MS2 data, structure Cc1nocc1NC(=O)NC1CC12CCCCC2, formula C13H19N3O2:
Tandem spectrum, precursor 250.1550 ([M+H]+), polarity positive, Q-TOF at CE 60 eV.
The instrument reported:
67.0546:15 <C5H7+>
77.0389:34 <C6H5+>
79.0548:68 <C6H7+>
81.0707:100 <C6H9+>
91.0549:23 <C7H7+>
94.0784:11 <C7H10+>
107.0874:8 <C8H11+>
109.1015:27 <C8H13+>
